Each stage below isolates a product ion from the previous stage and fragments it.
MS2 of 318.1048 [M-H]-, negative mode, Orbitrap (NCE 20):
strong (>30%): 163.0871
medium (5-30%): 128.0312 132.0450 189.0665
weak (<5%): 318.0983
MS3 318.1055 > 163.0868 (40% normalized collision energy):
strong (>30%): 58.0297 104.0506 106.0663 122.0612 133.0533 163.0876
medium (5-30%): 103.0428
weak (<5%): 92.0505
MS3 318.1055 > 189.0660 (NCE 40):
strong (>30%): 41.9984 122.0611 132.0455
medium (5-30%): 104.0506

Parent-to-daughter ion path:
C16H14F2N3O2- -(C7H3F2NO)-> C9H11N2O-
C16H14F2N3O2- -(C6H5F2N)-> C10H9N2O2-
What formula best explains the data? C16H15F2N3O2. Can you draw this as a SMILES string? N(C(=O)Nc1c(F)cccc1F)c1ccc(CC(=O)NC)cc1.
